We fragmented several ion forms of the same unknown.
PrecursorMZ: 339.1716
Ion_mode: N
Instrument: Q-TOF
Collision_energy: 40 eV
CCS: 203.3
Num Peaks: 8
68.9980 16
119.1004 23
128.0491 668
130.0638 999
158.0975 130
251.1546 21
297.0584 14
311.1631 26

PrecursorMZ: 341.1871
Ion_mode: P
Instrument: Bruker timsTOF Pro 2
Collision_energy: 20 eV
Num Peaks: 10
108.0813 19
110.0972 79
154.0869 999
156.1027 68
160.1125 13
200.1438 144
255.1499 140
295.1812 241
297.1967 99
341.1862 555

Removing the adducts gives 340.1789 from 339.1716 as [M-H]-; 340.1798 from 341.1871 as [M+H]+.
- Proposed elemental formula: C20H24N2O3
- Peak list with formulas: from the [M+H]+ precursor, 297.1967 C19H25N2O+; 295.1812 C19H23N2O+; 255.1499 C16H19N2O+; 200.1438 C14H18N+; 154.0869 C8H12NO2+
- Structure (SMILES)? O=C(O)C1CCC(C(=O)N2CC3(CCC3)c3ccccc32)N1C1CC1
- Name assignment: 1-cyclopropyl-5-({1',2'-dihydrospiro[cyclobutane-1,3'-indol]-1'-yl}carbonyl)pyrrolidine-2-carboxylic acid
